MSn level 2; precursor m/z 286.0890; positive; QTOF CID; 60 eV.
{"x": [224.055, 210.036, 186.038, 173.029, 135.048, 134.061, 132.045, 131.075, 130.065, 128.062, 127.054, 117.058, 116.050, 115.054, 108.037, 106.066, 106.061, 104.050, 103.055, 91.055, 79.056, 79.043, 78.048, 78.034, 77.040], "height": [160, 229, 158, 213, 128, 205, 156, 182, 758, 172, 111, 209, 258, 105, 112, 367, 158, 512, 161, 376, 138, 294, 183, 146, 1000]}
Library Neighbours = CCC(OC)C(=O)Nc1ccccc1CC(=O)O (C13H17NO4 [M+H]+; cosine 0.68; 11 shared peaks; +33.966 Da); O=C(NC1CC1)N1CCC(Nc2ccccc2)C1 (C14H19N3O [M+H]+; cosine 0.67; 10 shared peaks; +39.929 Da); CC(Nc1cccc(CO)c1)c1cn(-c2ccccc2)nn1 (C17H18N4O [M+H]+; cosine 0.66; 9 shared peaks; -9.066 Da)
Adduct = [M+H]+
Neutral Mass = 285.0813
Candidate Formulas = C13H13F2NO4 (+1.6 ppm), C16H15NO2S (-2.2 ppm), C11H13ClFN5O (+8.6 ppm); 31 CHNOPSFCl formulas within 10 ppm
Formula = C13H13F2NO4
Fragments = 224.055 C11H8F2NO2+; 186.038 C8H6F2NO2+; 130.065 C9H8N+; 117.058 C8H7N+; 78.034 C5H4N+
Rdbe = 7
Smiles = C=CCOC(C)C(=O)Nc1ccc2c(c1)OC(F)(F)O2
